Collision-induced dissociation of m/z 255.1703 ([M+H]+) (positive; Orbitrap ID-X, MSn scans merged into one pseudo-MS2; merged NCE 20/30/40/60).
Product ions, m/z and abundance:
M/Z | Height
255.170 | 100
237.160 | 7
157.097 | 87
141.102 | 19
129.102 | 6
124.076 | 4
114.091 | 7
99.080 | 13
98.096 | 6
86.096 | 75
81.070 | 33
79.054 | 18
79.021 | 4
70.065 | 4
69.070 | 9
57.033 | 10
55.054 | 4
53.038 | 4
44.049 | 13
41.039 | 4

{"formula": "C13H22N2O3", "groups": "imide, urea", "smiles": "CCC1(CC)NC(=O)N(CC2CCCOC2)C1=O"}
